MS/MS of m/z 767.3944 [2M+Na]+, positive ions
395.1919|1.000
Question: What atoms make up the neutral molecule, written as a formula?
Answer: C19H27F3N2O2
Question: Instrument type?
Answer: Bruker timsTOF Pro 2
Question: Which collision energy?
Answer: 20 eV
Question: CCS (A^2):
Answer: 272.1
